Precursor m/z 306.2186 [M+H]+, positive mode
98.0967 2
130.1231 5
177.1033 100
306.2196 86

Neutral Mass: 305.2103
Candidate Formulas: C14H28FN3O3 (-0.5 ppm), C16H32ClNO2 (-2.7 ppm), C17H27N3O2 (+3.3 ppm); 10 CHNOPSFCl formulas within 10 ppm
Formula: C17H27N3O2
Fragments: 177.1033 C10H13N2O+, 130.1231 C7H16NO+
Smiles: COCC1(C)CCN(C(=O)c2cc(C3CCCCC3)n[nH]2)C1
Instrument: Bruker timsTOF Pro 2
Collision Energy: 20/40/60 eV combined
Ccs: 179.4
